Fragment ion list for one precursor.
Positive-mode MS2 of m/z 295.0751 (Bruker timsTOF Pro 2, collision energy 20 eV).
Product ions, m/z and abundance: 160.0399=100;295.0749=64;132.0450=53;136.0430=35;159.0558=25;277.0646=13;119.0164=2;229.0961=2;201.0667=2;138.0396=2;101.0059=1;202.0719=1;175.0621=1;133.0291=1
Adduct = [M+H]+
Formula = C13H14N2O4S
Smiles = O=C(Cc1noc2ccccc12)NC1CCS(=O)(=O)C1
